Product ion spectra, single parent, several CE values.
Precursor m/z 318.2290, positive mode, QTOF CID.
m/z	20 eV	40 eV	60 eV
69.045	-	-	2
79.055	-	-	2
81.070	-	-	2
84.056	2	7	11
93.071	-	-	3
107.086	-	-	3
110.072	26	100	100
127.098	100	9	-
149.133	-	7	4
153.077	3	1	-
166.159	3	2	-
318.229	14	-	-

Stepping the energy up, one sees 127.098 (C5H11N4+) lose its lead to 110.072 (C5H8N3+).
{"adduct": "[M+H]+", "formula": "C17H27N5O", "smiles": "Cc1nnc(C(C)NC(=O)NCC2C3CC4CC(C3)CC2C4)[nH]1", "name": "1-[(adamantan-2-yl)methyl]-3-[1-(5-methyl-4H-1,2,4-triazol-3-yl)ethyl]urea"}
